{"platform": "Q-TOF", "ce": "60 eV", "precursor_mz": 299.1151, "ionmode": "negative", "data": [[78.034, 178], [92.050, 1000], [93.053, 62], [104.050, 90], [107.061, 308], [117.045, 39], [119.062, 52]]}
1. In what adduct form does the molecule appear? [M-H]-
2. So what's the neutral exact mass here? 300.1222
3. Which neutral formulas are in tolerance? C15H16N4O3 (+0.5 ppm), C8H21FN6OS2 (+7.2 ppm), C13H15F3N4O (+8.6 ppm); 36 CHNOPSFCl formulas within 10 ppm
4. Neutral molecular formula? C15H16N4O3
5. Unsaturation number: 10
6. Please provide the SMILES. c1cnccc1CC(NC(=O)c1cnc(C)nc1C)C(=O)O
